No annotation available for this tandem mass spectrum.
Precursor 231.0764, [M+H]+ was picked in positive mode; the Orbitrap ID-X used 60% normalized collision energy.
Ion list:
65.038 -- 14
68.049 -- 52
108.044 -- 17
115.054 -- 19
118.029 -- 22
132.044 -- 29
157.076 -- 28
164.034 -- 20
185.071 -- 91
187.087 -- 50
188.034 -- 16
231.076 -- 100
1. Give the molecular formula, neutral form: C12H10N2O3
2. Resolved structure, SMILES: O=C(O)c1ccc2c(=O)n3c(nc2c1)CCC3
